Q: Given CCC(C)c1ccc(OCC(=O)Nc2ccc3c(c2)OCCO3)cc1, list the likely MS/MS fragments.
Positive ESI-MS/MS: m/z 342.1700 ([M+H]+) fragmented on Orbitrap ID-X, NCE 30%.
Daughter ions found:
S (>30%): 163.112 [C11H15O+]; 164.070 [C9H10NO2+]
M (5-30%): 107.049 [C7H7O+]; 149.059; 152.070 [C8H10NO2+]; 192.065 [C10H10NO3+]; 193.073 [C10H11NO3+]; 286.108 [C16H16NO4+]
